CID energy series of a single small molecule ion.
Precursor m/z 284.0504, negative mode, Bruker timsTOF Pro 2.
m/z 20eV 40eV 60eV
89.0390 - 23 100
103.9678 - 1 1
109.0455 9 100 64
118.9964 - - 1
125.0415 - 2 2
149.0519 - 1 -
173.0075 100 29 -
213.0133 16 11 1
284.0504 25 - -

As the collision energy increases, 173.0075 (C7H6FO2S-) gives way to 89.0390 (C7H5-) as the dominant ion.
Q: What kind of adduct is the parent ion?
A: [M-H]-
Q: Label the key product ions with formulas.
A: 173.0075 C7H6FO2S-; 109.0455 C7H6F-; 89.0390 C7H5-
Q: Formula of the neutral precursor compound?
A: C11H12FN3O3S
Q: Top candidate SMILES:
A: CCc1nc(NS(=O)(=O)c2cccc(F)c2C)no1
